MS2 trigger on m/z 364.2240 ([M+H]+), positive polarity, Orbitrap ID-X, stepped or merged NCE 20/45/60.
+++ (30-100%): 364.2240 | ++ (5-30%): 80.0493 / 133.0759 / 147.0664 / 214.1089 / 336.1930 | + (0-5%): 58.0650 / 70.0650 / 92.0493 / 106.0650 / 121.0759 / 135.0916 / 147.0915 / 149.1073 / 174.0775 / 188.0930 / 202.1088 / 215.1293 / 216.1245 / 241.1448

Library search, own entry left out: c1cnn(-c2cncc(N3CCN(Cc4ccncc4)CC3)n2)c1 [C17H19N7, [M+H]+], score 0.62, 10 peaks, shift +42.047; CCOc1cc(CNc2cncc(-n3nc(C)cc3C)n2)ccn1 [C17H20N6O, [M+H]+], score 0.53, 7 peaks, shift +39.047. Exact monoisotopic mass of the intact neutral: 363.2171. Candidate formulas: C12H29N9O2S (+0.6 ppm), C20H25N7 (-1.2 ppm), C19H35ClFNS (+1.2 ppm), C17H26FN7O (-4.3 ppm), C19H29F4NO (-5.0 ppm); 14 CHNOPSFCl formulas within 5 ppm. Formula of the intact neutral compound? C20H25N7. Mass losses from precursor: C2H4 (ethylene) to 336.1930. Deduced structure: n1nc2ccc(N3CCCN(Cc4ccncc4)CC3)nn2c1C1CCC1.
